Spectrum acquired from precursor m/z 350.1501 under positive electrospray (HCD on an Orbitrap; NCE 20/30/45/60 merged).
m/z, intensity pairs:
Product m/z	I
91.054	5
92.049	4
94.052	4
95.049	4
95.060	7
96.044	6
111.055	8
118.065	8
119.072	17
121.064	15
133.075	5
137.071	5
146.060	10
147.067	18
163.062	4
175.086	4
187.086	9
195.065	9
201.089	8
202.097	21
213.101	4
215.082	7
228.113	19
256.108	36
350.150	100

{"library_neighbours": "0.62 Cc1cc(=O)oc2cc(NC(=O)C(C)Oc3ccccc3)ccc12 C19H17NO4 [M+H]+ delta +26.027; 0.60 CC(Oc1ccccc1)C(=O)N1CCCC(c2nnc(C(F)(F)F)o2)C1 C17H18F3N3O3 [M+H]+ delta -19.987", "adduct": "[M+H]+", "candidate_formulas": "C20H19N3O3 (+0.5 ppm), C12H20F5N3O3 (+1.0 ppm), C10H25F2N5O2S2 (+3.0 ppm), C14H20N7O2P (+3.5 ppm), C10H20FN9O2S (-4.7 ppm); 31 CHNOPSFCl formulas within 5 ppm", "formula": "C20H19N3O3", "fragments": "256.108 C14H14N3O2+, 228.113 C13H14N3O+, 202.097 C11H12N3O+, 147.067 C9H9NO+, 119.072 C8H9N+", "smiles": "c1ccccc1OC(C)C(=O)Nc1ccc(Oc2ccc(C)nn2)cc1"}
